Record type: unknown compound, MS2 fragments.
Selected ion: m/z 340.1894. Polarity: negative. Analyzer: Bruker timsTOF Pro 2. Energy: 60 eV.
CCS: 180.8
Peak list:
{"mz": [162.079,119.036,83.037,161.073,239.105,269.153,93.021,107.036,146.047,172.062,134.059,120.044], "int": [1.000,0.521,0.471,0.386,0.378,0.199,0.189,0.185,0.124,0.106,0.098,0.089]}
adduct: [M-H]-
formula: C17H23N7O
groups: aniline nitrogen; pyrimidine
smiles: CCc1nnc(CC2CCC(Nc3c(C)c(C)nc4ncnn34)C2)o1
